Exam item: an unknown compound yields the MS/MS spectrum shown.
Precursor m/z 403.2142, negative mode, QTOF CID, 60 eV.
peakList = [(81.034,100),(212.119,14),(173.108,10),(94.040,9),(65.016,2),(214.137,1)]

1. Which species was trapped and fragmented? [M-H]-
2. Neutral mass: 404.2212
3. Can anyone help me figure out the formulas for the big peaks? 212.119 C13H14N3-, 94.040 C4H4N3-
4. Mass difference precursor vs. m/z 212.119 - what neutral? C11H13NO2
5. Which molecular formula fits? C24H28N4O2
6. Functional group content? amide; benzene ring; pyrazole
7. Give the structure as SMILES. CC(C)c1ccc(Cn2nccc2NC(=O)C(=O)NC(C)(C)c2ccccc2)cc1
